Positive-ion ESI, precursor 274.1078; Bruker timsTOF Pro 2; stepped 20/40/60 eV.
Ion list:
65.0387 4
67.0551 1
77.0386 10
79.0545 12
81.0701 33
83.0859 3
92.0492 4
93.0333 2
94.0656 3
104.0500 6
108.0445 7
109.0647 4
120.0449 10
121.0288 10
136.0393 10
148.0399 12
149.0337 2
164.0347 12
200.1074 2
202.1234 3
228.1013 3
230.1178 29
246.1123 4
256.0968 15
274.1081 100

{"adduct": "[M+H]+", "formula": "C15H15NO4", "smiles": "O=C(O)c1ccc(N2C(=O)C3CCCCC3C2=O)cc1"}
